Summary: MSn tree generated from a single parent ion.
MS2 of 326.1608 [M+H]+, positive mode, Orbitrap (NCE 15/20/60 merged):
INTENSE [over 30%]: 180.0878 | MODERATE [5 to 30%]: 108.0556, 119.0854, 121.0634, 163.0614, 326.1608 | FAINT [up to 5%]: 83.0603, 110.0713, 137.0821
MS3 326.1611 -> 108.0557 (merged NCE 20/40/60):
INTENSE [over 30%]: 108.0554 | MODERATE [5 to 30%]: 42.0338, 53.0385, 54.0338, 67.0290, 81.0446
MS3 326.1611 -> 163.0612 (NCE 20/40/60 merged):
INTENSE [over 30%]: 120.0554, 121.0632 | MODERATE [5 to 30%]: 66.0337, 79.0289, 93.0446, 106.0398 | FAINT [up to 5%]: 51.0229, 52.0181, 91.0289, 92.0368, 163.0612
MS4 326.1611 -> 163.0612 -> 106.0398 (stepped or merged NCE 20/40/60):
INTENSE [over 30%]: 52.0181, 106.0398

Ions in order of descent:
C17H20N5O2+ -(C10H13NO)-> C7H7N4O+ -(C2H3NO)-> C5H4N3+
Anyone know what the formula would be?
C17H19N5O2
Structural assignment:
Cc1cc(-c2nnc(NC(=O)Cc3ccc(C)c(C)c3)o2)n(C)n1
